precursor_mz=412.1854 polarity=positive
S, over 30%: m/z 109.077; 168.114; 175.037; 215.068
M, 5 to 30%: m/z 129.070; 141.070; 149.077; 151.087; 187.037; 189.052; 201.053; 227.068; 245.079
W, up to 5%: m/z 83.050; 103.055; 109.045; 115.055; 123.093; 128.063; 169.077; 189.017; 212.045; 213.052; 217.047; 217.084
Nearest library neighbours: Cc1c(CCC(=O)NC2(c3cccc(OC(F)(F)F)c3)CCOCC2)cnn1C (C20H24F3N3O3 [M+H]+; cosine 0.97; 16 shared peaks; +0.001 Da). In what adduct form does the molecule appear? [M+H]+. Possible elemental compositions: C20H24F3N3O3 (+2.8 ppm), C18H29N5O2S2 (+4.5 ppm), C14H29F4N3O4S (-8.2 ppm); 114 CHNOPSFCl formulas within 10 ppm. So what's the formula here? C20H24F3N3O3. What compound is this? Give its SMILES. O(c1cccc(C2(NC(=O)CCc3cn(C)nc3C)CCOCC2)c1)C(F)(F)F. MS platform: Bruker timsTOF Pro 2. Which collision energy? 40 eV. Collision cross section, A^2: 187.7.
